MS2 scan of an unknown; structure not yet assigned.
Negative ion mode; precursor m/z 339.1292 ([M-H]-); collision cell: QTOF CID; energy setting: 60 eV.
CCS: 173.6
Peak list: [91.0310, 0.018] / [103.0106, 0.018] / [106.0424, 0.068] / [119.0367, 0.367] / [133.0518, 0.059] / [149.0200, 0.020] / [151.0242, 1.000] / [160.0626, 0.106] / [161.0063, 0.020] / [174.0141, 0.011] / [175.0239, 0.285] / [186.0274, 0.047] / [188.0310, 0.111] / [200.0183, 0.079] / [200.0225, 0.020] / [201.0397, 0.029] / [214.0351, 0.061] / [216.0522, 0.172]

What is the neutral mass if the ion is [M-H]-? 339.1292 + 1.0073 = 340.1365 Da.
60 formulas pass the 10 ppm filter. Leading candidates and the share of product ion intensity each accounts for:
C15H21FN4O2S -1.3 ppm, 99%
C13H15F3N8 -2.1 ppm, 99%
C15H18F2N4O3 +5.2 ppm, 98%
C14H20N4O6 -5.3 ppm, 98%
C20H18F2N2O -6.6 ppm, 99%
Rather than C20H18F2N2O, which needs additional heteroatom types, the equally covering C13H15F3N8 is selected (-2.1 ppm, RDBE 9).
Key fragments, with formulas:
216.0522 C7H5F3N5-, loss of C6H9N3
214.0351 C7H3F3N5-, loss of C6H11N3
200.0183 C6HF3N5-, loss of C7H13N3
186.0274 C7H3F3N3-, loss of C6H11N5
160.0626 C7H6N5-, loss of C6H8F3N3
133.0518 C6H5N4-, loss of C7H9F3N4
106.0424 C5H4N3-, loss of C8H10F3N5
Fragments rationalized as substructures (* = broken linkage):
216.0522 *Nc1cc(C)nc2nc(C(F)(F)F)nn12
214.0351 *Nc1cc(C)nc2nc(C(F)(F)F)nn12
200.0183 *Nc1cc(*)nc2nc(C(F)(F)F)nn12
160.0626 *CNc1cc(C)nc2nc(*)nn12
Answer: C13H15F3N8, n1cnn(C)c1CCCNc1cc(C)nc2nc(C(F)(F)F)nn12
